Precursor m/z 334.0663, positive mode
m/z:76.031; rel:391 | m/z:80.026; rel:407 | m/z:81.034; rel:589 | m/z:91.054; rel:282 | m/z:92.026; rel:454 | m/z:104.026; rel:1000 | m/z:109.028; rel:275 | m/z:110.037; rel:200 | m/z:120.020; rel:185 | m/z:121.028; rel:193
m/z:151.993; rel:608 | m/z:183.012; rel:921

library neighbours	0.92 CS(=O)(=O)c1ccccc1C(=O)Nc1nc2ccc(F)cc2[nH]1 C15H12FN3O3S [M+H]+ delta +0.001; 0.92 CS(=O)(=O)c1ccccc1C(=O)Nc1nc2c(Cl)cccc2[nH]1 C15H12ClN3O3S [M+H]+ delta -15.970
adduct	[M+H]+
formula	C15H12FN3O3S
precursor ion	C15H13FN3O3S+
smiles	CS(=O)(=O)c1ccccc1C(=O)Nc1nc2c(F)cccc2[nH]1
instrument	Bruker timsTOF Pro 2
collision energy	60 eV
ccs	164.8
